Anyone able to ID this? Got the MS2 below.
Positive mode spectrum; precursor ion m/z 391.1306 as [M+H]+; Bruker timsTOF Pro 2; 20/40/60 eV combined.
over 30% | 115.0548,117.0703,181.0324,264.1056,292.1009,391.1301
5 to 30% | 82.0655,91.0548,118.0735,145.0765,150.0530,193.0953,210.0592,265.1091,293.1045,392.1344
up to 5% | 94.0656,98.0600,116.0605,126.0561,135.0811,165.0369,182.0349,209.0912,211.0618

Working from [M+H]+: M = 391.1306 - 1.0073 = 390.1233 Da.
Of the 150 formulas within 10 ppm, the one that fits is C17H21F3N2O3S (+2.1 ppm, RDBE 7).
Interpreting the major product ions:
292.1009 C15H18NO3S+, loss of C2H4F3N
264.1056 C14H18NO2S+, loss of C3H4F3NO
193.0953 C8H12F3N2+, loss of C9H10O3S
150.0530 C6H7F3N+, loss of C11H15NO3S
117.0703 C9H9+, loss of C8H13F3N2O3S
115.0548 C9H7+, loss of C8H15F3N2O3S
91.0548 C7H7+, loss of C10H15F3N2O3S; benzyl/tropylium
With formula C17H21F3N2O3S, the structure that explains the spectrum is O=C(NCC(F)(F)F)C1CCN(S(=O)(=O)c2ccc3c(c2)CCC3)CC1.
